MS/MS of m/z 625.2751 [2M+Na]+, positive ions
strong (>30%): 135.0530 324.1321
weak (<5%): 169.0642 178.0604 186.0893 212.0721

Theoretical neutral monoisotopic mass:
301.1426
What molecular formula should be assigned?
C16H19N3O3
What's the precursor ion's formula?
C32H38N6NaO6+
Fragment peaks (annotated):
324.1321 C16H19N3NaO3+; 186.0893 C10H13NNaO+; 178.0604 C8H8N3O2+; 135.0530 C5H8N2NaO+
Give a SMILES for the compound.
Cc1nc(NC(=O)NC2(CO)CCc3ccccc32)oc1C
Instrument:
Bruker timsTOF Pro 2
Energy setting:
stepped 20/40/60 eV
Collision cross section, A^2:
256.1
